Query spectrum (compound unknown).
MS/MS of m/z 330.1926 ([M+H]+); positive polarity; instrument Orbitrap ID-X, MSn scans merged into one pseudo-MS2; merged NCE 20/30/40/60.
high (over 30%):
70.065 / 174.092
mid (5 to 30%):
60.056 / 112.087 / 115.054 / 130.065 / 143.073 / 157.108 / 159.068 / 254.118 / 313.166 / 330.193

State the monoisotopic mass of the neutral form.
329.1852
Determine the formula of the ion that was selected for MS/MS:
C17H24N5O2+
What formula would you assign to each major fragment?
174.092 C11H12NO+, 143.073 C10H9N+, 112.087 C5H10N3+, 70.065 C4H8N+, 60.056 CH6N3+
Predicted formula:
C17H23N5O2
Substructure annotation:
amide; methoxy; primary amine; guanidine; benzene ring
Identify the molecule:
H-Arg-4MbetaNA
Tentative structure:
COc1cc(NC(=O)C(N)CCCN=C(N)N)cc2ccccc12
